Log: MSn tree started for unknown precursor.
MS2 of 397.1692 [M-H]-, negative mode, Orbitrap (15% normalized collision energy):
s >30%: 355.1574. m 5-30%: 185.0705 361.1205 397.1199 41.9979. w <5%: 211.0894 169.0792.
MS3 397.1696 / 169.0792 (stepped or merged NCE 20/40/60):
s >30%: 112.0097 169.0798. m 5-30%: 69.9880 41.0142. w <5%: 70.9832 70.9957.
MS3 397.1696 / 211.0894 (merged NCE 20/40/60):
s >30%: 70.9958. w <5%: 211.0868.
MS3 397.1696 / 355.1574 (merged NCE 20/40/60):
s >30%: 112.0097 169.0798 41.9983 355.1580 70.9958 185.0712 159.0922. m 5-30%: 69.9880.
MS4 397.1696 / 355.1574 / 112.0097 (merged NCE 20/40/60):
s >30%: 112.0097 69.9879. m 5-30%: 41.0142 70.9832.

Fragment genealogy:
C21H25N4O2S-, minus C13H12N2O2 gives C8H13N2S-
C21H25N4O2S-, minus C11H10N2O gives C10H15N2OS-
C21H25N4O2S-, minus C2H2O gives C19H23N4OS-, minus C15H19N2O gives C4H4N2S-
Q: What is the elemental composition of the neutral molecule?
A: C21H26N4O2S
Q: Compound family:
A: Indoles
Q: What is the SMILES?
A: CC(=O)N(CC(C)C)c1nc(C)c(C(=O)NCCc2c[nH]c3ccccc23)s1
